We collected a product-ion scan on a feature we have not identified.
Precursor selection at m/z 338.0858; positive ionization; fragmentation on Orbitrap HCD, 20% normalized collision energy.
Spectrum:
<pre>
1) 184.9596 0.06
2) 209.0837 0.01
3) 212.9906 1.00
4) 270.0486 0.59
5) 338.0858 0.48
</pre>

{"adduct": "[M+H]+", "neutral_mass": "337.0790", "fragments": "270.0486 C12H17BrNO+, 212.9906 C9H10BrO+, 184.9596 C7H6BrO+", "formula": "C15H20BrN3O", "smiles": "CCOc1ccc(CNCCCn2ccnc2)cc1Br"}
